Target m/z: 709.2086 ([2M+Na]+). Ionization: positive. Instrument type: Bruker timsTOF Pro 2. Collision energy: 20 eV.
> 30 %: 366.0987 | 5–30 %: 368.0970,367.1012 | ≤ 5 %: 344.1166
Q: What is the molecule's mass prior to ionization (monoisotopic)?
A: 343.1090
Q: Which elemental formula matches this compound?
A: C15H21NO6S
